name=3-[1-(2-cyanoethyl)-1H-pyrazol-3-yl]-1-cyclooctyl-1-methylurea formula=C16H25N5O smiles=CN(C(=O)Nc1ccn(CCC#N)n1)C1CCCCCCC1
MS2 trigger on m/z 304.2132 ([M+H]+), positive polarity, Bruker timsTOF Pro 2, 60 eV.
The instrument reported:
(69.0700,167) "C5H9+"
(79.0296,56) "C4H3N2+"
(82.0400,219) "C3H4N3+"
(84.0562,833) "C3H6N3+"
(96.0560,387) "C4H6N3+"
(110.0357,999) "C4H4N3O+"
(122.0345,70) "C5H4N3O+"
(123.0659,52) "C5H7N4+"
